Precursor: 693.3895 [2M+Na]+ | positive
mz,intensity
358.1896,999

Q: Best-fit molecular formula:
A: C21H25N3O
Q: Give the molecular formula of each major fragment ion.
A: 358.1896 C21H25N3NaO+
Q: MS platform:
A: Bruker timsTOF Pro 2
Q: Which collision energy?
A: 40 eV
Q: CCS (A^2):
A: 253.6
